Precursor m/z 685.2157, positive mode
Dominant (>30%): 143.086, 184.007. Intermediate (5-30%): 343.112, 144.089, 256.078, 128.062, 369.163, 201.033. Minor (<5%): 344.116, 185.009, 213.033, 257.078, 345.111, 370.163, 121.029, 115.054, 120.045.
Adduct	[2M+H]+
Formula	C18H18N2O3S
Fragments	184.007 C7H6NO3S+, 143.086 C11H11+, 128.062 C10H8+
Smiles	NS(=O)(=O)c1ccc(C(=O)N2CC3CCC2c2ccccc23)cc1
Instrument	Bruker timsTOF Pro 2
Collision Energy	60 eV
Ccs	257.1
